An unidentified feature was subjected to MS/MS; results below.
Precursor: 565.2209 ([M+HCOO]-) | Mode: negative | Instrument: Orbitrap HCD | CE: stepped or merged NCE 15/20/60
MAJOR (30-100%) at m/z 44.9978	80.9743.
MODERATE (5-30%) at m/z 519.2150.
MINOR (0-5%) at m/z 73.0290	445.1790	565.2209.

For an [M+HCOO]- ion, the uncharged species has mass 565.2209 - 44.9982 = 520.2227 Da.
Mass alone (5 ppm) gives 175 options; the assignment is C28H37ClO7, error -0.2 ppm, RDBE 10.
Product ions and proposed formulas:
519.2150 C28H36ClO7-, loss of formic acid from the adduct (CH2O2)
44.9978 CHO2-, loss of C28H37ClO7
Compound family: Pregnane steroids
Here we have Beclomethasone dipropionate, C28H37ClO7, whose SMILES is CCC(=O)OCC(=O)C1(OC(=O)CC)C(C)CC2C3CCC4=CC(=O)C=CC4(C)C3(Cl)C(O)CC21C.
